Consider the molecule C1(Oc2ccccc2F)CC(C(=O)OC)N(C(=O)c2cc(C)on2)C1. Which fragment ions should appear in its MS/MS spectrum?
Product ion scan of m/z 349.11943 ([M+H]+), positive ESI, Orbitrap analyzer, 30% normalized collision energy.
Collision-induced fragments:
Intense [30-100%]: [110.02352 [C5H4NO2+]]
Moderate [5-30%]: [163.05528 [C10H8FO+]; 180.08183 [C10H11FNO+]; 289.09845 [C15H14FN2O3+]]
Faint [0-5%]: [127.05012 [C5H7N2O2+]]
